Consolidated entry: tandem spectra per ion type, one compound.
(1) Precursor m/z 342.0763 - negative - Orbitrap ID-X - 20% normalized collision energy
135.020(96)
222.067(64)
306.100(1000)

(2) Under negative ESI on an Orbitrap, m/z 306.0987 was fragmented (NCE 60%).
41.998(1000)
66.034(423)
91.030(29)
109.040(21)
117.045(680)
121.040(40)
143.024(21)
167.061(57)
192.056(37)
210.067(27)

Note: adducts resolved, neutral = 307.1069 from 342.0763 as [M+Cl]-; 307.1060 from 306.0987 as [M-H]-.
{"formula": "C16H13N5O2", "fragments": "from the [M-H]- precursor, 167.061 C11H7N2-, 121.040 C6H5N2O-, 117.045 C7H5N2-, 66.034 C4H4N-, 41.998 CNO-", "smiles": "Cc1nc(Cn2cccc2C(=O)Nc2cccc(C#N)c2)no1", "name": "N-(3-cyanophenyl)-1-[(5-methyl-1,2,4-oxadiazol-3-yl)methyl]-1H-pyrrole-2-carboxamide"}
